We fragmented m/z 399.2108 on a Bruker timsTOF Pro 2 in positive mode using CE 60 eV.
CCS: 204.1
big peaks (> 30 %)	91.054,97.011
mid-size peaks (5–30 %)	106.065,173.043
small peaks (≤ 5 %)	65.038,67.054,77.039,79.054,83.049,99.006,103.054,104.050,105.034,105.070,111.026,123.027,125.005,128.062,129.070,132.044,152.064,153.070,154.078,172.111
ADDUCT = [M+H]+
FORMULA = C23H30N2O2S
PRECURSOR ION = C23H31N2O2S+
FRAGMENTS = 132.044 C8H6NO+, 106.065 C7H8N+, 97.011 C5H5S+, 91.054 C7H7+, 79.054 C6H7+
RDBE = 10
SMILES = O=C(c1ccc(CN2CCCCC2)s1)N(Cc1ccccc1)CC1(CO)CC1
